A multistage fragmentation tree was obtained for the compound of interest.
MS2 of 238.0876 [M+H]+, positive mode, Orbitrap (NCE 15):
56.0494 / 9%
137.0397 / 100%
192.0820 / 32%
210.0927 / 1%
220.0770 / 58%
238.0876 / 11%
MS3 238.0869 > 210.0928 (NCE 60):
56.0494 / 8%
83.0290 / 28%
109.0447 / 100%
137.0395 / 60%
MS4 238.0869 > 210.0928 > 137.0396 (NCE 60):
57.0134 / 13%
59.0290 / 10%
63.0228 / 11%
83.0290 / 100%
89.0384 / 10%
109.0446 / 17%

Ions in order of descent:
C12H13FNO3+ -(CO)-> C11H13FNO2+ -(C3H7NO)-> C8H6FO+
{"formula": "C12H12FNO3", "smiles": "Cc1ccc(F)c(C(=O)NC2(C(=O)O)CC2)c1"}
